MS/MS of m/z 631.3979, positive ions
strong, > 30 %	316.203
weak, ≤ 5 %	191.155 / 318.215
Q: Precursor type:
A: [2M+H]+
Q: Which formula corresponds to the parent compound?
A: C18H25N3O2
Q: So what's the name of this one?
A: (2R)-N-[2-methyl-5-(piperidin-1-yl)phenyl]-6-oxopiperidine-2-carboxamide
Q: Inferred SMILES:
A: Cc1ccc(N2CCCCC2)cc1NC(=O)C1CCCC(=O)N1
Q: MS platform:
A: Bruker timsTOF Pro 2
Q: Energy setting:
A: 40 eV
Q: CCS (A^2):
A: 239.4
